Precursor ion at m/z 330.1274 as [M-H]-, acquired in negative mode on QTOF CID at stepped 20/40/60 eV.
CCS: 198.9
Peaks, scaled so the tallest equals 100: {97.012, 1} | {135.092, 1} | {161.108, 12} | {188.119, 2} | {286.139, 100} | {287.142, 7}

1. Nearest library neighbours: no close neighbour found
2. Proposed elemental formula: C17H21N3O2S
3. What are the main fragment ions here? 286.139 C16H20N3S-, 161.108 C10H13N2-
4. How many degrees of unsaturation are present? 9
5. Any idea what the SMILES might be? CC(C)(C)c1ncc2c(n1)CCN(Cc1csc(C(=O)O)c1)C2
